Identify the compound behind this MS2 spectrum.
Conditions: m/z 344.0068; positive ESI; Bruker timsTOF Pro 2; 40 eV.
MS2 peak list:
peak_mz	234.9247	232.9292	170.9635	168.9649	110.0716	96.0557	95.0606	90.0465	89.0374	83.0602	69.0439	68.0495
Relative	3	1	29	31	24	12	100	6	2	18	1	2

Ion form [M+H]+; neutral M computed as 344.0068 - 1.0073 = 342.9995.
Allowing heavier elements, C12H14BrN3O2S fits at +1.5 ppm (RDBE 7).
Observed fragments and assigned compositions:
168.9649 C7H6Br+, loss of C5H9N3O2S
110.0716 C5H8N3+, loss of C7H7BrO2S
96.0557 C4H6N3+, loss of C8H9BrO2S
95.0606 C5H7N2+, loss of C7H8BrNO2S
90.0465 C7H6+, loss of C5H9BrN3O2S
83.0602 C4H7N2+, loss of C8H8BrNO2S
Substructure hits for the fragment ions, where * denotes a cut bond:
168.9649 *c1cccc(Br)c1C
110.0716 *NCc1cnn(C)c1
96.0557 *NCc1cnn(*)c1
95.0606 *Cc1cnn(C)c1
Thus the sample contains 3-bromo-2-methyl-N-[(1-methyl-1H-pyrazol-4-yl)methyl]benzene-1-sulfonamide (C12H14BrN3O2S), drawn as Cc1c(Br)cccc1S(=O)(=O)NCc1cnn(C)c1.
